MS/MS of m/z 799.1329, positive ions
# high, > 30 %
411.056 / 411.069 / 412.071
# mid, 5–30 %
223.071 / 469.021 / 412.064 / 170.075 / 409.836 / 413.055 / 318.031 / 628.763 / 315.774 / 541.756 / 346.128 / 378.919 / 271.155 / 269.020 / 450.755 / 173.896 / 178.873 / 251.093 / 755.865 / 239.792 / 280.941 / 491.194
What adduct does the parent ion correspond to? [2M+Na]+. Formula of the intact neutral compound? C19H17FN2O2S2. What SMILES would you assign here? Cc1cc(NC(=O)c2cccc(F)c2)sc1C(=O)NCCc1cccs1. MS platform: Bruker timsTOF Pro 2. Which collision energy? 20/40/60 eV combined. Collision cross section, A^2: 243.2.
